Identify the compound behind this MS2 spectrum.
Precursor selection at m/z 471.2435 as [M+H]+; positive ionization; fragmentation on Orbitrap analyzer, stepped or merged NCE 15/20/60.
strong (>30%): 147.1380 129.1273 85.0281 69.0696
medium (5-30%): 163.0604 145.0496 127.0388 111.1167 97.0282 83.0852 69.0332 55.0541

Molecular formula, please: C20H38O12. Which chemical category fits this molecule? Lipids and lipid-like molecules > Fatty Acyls > Fatty acyl glycosides. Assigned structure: CC(C)CCC(O)CCOC1OC(CO)C(O)C(O)C1OC1OC(CO)C(O)C(O)C1O.
